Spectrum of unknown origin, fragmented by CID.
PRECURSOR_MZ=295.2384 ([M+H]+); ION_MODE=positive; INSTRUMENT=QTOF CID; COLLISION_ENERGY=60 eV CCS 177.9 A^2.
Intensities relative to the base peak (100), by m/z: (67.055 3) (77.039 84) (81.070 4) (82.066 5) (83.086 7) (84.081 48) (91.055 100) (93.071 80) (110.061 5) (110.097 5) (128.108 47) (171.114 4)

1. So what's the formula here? C17H30N2O2
2. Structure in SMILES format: CC(CC1CCCCC1)NC(=O)N1C2CCC1CC(O)C2
